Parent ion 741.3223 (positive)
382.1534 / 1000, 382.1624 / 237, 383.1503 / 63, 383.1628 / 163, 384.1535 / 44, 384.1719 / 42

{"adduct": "[2M+Na]+", "formula": "C19H25N3O2S", "instrument": "Bruker timsTOF Pro 2", "collision_energy": "20 eV", "ccs": "268.9"}
